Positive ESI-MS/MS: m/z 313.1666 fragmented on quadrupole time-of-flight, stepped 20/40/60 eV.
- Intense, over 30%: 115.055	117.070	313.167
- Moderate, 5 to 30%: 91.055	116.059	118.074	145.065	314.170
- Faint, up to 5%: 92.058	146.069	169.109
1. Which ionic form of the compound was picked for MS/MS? [M+H]+
2. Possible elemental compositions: C10H20N10S (0.0 ppm), C8H22FN8O2P (+1.9 ppm), C17H20N4O2 (+2.2 ppm), C10H17FN10O (+7.2 ppm), C14H26F2O3S (+7.2 ppm); 31 CHNOPSFCl formulas within 10 ppm
3. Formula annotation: C17H20N4O2
4. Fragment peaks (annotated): 117.070 C9H9+; 115.055 C9H7+; 91.055 C7H7+
5. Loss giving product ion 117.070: C8H12N4O2
6. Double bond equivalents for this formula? 10
7. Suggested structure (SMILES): Cn1cnnc1C1CN(C(=O)C2(c3ccccc3)CC2)CCO1
8. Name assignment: 2-(4-methyl-4H-1,2,4-triazol-3-yl)-4-(1-phenylcyclopropanecarbonyl)morpholine
